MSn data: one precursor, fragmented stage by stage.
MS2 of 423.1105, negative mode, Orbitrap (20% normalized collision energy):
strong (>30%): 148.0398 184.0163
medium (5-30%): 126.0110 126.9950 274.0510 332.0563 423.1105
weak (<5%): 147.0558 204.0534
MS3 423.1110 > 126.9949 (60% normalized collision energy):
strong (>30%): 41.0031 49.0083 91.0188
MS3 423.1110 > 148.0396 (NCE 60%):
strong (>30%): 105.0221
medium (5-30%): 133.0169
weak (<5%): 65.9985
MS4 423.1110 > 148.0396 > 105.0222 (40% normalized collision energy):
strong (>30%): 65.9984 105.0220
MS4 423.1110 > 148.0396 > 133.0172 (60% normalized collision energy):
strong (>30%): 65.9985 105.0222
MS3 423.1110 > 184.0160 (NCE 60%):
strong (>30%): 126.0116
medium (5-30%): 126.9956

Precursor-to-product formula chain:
C23H20ClN2O4- -(C17H16N2O3)-> C6H4ClO-
C23H20ClN2O4- -(C15H14ClNO2)-> C8H6NO2- -(C2H3O)-> C6H3NO-
C23H20ClN2O4- -(C15H14ClNO2)-> C8H6NO2- -(CH3)-> C7H3NO2-
C23H20ClN2O4- -(C15H13NO2)-> C8H7ClNO2-
Q: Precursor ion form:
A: [M-H]-
Q: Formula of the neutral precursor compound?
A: C23H21ClN2O4
Q: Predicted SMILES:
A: N(N=Cc1cccc(OC)c1OCc1ccccc1)C(=O)COc1ccc(Cl)cc1
